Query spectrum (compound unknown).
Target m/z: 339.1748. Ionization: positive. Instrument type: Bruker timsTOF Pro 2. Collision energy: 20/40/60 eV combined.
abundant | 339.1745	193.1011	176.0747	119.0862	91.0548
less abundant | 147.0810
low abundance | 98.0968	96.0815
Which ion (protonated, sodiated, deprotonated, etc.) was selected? [M+H]+. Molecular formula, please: C17H26N2O3S. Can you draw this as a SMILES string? CC(Cc1ccccc1)C(=O)NCC1CCN(S(C)(=O)=O)CC1.
